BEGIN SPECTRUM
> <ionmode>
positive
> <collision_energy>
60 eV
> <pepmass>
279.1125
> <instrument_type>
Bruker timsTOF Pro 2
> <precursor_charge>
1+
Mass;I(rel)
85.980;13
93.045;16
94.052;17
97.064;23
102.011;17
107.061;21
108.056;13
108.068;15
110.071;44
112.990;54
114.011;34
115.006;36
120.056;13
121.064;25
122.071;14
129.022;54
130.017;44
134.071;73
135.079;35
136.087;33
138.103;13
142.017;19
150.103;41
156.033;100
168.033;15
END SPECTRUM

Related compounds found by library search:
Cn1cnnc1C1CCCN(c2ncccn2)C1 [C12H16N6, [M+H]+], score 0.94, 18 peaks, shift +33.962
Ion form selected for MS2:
[M+H]+
Elemental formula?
C12H15ClN6
Resolved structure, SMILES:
Cn1cnnc1C1CCCN(c2ncc(Cl)cn2)C1
